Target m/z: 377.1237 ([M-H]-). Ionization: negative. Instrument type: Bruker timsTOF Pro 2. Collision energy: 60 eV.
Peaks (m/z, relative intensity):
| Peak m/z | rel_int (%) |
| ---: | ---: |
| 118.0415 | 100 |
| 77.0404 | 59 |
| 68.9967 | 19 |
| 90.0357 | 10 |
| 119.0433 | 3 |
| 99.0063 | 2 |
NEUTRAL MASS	378.1304
FORMULA	C18H17F3N4O2
SMILES	O=C(Cn1nnc2ccccc21)NCc1ccc(COCC(F)(F)F)cc1
NAME	2-(1H-1,2,3-benzotriazol-1-yl)-N-({4-[(2,2,2-trifluoroethoxy)methyl]phenyl}methyl)acetamide
